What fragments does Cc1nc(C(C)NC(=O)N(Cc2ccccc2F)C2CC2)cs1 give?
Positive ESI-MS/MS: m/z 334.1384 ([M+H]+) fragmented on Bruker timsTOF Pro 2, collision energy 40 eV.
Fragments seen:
85.011:102 109.046:747[C7H6F+] 126.038:999 128.034:48 166.103:36[C10H13FN+]
